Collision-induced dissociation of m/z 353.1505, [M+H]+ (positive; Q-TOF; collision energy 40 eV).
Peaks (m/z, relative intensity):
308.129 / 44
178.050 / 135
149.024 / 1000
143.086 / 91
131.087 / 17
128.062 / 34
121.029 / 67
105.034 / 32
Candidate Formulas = C20H20N2O4 (+2.6 ppm), C18H22F2N2OS (+3.2 ppm), C12H24N4O6S (+4.5 ppm), C15H20F4N2O3 (+6.3 ppm), C17H21F5O2 (-8.4 ppm); 72 CHNOPSFCl formulas within 10 ppm
Formula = C20H20N2O4
Fragments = 308.129 C19H18NO3+, 178.050 C9H8NO3+, 149.024 C8H5O3+, 143.086 C11H11+, 121.029 C7H5O2+
Diagnostic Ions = 105.034 = benzoyl
Groups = carboxylic acid, amide, benzene ring, piperidine
Smiles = C1(C(N)=O)(c2ccccc2)CCN(C(=O)c2ccc(C(=O)O)cc2)CC1
Name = 4-(4-carbamoyl-4-phenylpiperidine-1-carbonyl)benzoic acid
